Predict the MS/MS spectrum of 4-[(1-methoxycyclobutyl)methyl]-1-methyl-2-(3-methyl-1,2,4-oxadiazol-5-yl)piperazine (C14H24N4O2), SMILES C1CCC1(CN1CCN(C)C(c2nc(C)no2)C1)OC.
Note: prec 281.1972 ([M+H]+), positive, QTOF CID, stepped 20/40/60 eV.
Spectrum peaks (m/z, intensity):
{83.061, 23} (C4H7N2+),{94.066, 29} (C6H8N+),{97.077, 134} (C5H9N2+),{98.084, 207} (C5H10N2+),{120.082, 25} (C8H10N+),{137.108, 53} (C8H13N2+),
{165.140, 39} (C10H17N2+),{197.167, 1000} (C11H21N2O+),{281.198, 97} (C14H25N4O2+)
Ion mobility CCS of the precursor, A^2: 162.3
